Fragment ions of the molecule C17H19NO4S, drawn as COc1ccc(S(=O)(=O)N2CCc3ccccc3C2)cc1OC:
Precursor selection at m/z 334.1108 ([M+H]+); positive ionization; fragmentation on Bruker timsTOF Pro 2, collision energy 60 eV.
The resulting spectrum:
+++, >30%: m/z 77.0391 [C6H5+], 94.0419 [C6H6O+], 132.0814 [C9H10N+]
++, 5-30%: m/z 66.0470, 92.0264 [C6H4O+], 107.0134, 117.0581 [C8H7N+], 121.0292 [C7H5O2+]
CCS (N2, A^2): 176.1
